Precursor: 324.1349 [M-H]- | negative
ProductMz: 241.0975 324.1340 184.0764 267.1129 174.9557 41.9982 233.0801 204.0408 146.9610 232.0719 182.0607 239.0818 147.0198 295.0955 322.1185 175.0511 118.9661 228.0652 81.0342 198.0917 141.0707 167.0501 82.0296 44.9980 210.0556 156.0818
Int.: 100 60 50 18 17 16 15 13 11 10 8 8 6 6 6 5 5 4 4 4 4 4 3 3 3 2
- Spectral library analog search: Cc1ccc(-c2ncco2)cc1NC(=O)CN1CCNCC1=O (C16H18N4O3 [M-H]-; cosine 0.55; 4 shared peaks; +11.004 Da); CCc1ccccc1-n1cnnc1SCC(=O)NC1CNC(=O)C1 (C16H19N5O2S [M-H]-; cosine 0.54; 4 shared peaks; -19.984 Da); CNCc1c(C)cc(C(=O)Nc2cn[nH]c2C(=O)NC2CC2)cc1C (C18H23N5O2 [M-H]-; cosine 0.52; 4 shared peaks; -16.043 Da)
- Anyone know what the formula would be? C18H19N3O3
- MS2 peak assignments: 267.1129 C16H15N2O2-, 241.0975 C14H13N2O2-, 233.0801 C11H11N3O3-, 184.0764 C12H10NO-, 41.9982 CNO-
- Is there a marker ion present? 41.9982 = cyanate
- Assign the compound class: Organoheterocyclic compounds > Pyridines and derivatives > Pyridinecarboxylic acids and derivatives
- Predicted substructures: amide; benzene ring; pyridine
- Proposed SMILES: CNC(=O)c1cc(C(=O)NC2CC2)cn(Cc2ccccc2)c1=O
- Instrument: Orbitrap ID-X, MSn scans merged into one pseudo-MS2
- Collision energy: stepped or merged NCE 20/30/40/60
